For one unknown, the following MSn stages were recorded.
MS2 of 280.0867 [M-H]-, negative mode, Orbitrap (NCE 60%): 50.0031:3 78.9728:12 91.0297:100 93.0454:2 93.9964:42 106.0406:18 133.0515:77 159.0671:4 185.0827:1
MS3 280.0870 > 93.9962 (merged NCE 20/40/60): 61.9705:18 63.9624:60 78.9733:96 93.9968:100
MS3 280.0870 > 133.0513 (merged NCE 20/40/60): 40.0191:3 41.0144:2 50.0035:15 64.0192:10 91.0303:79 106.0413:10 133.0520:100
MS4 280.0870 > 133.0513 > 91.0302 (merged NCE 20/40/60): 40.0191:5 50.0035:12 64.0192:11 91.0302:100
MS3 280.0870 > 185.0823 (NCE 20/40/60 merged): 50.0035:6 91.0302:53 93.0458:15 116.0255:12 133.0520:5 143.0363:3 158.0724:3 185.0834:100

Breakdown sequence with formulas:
C11H14N5O2S- -(C10H10N4)-> CH4NO2S-
C11H14N5O2S- -(C5H9NO2S)-> C6H5N4- -(CH2N2)-> C5H3N2-
C11H14N5O2S- -(CH5NO2S)-> C10H9N4-
Molecular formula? C11H15N5O2S
Report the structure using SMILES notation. CS(=O)(=O)NC1CC(Nc2ncnc3[nH]ccc23)C1
